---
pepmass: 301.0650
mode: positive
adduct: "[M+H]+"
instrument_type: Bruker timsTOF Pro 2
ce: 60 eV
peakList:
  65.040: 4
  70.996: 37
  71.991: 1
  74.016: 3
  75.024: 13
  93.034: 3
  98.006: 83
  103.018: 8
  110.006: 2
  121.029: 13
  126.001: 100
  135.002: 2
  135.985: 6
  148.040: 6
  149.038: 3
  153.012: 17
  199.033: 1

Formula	C15H12N2O3S
Smiles	CCOC(=O)c1ccc(Oc2ncnc3ccsc23)cc1
